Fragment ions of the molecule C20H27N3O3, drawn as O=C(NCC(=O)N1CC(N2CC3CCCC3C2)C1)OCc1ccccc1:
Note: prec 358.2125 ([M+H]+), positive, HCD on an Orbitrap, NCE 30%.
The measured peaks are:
86.0599   21 / 91.0541   999 / 120.0807   93 / 124.1120   91 / 138.1277   33 / 146.0964   25 / 150.1276   247 / 167.1543   191 / 203.1179   59 / 250.1547   25 / 257.2010   51 / 266.1497   72 / 314.2224   132 / 358.2119   66
